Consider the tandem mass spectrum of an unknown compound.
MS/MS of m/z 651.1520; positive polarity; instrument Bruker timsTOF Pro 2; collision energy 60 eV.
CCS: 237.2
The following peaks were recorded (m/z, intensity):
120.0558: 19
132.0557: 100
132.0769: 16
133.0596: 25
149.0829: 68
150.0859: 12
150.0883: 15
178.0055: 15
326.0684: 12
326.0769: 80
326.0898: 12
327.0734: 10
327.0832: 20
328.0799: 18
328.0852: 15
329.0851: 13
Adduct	[2M+H]+
Neutral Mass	325.0730
Precursor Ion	C32H25Cl2N10O2+
Formula	C16H12ClN5O
Rdbe	13
Smiles	O=C(NCc1nnc2ccccn12)c1[nH]c2ccccc2c1Cl
